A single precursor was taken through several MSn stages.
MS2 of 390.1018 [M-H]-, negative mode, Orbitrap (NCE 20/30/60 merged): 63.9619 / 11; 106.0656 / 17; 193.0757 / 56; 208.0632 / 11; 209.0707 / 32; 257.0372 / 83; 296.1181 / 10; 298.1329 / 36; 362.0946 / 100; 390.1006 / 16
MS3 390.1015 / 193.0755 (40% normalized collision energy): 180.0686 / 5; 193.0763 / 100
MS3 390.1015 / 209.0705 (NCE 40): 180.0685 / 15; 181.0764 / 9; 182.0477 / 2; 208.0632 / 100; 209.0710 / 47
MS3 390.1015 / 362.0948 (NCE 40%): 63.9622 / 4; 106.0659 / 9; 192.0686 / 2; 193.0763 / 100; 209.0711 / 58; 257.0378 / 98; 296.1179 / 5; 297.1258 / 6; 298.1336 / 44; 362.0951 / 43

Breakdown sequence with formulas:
C20H16N5O2S-, minus N2 gives C20H16N3O2S-
Question: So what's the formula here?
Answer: C20H17N5O2S
Question: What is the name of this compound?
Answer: N-(2-methylphenyl)-4'-(1H-tetrazol-1-yl)biphenyl-4-sulfonamide
Question: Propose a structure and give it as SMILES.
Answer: Cc1ccccc1NS(=O)(=O)c1ccc(-c2ccc(-n3cnnn3)cc2)cc1
